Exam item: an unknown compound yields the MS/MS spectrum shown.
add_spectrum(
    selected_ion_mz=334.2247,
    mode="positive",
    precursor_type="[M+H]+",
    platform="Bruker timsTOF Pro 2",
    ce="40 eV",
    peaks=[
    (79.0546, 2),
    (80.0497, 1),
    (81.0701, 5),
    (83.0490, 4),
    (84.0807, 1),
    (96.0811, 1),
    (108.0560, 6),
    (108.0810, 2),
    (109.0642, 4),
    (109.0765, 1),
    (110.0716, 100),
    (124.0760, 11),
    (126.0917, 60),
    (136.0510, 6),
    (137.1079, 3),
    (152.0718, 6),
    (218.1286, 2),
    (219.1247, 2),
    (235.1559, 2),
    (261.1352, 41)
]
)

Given [M+H]+, one obtains M = 334.2247 - 1.0073 = 333.2174 Da.
How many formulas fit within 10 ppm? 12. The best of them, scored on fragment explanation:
C14H28FN5O3 -0.6 ppm, 94%
C17H27N5O2 +2.8 ppm, 100%
C12H28ClN9 +5.4 ppm, 95%
C12H25F2N9 -8.0 ppm, 94%
m/z 152.0718 -> C8H10NO2+ (from C17H27N5O2); no match within C12H28ClN9.
Of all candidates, C17H27N5O2 explains the product ions best (+2.8 ppm, RDBE 7).
With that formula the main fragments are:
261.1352 C13H17N4O2+, loss of C4H11N
152.0718 C8H10NO2+, loss of C9H18N4
136.0510 C6H6N3O+, loss of C11H22N2O
126.0917 C7H12NO+, loss of C10H16N4O
124.0760 C7H10NO+, loss of C10H18N4O
110.0716 C5H8N3+, loss of C12H20N2O2
109.0642 C7H9O+, loss of C10H19N5O
108.0560 C5H6N3+, loss of C12H22N2O2
81.0701 C6H9+, loss of C11H19N5O2
Fragment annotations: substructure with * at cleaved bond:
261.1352 *C(=O)N1CCCC(CC(=O)N2CCn3nccc32)C1
152.0718 *C(=O)CC1CCCN(C(*)=O)C1
136.0510 *C(=O)N1CCn2nccc21
110.0716 *N1CCn2nccc21
Everything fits C(=O)(NCC(C)C)N1CCCC(CC(=O)N2CCn3nccc32)C1, a C17H27N5O2 molecule.
Stereochemistry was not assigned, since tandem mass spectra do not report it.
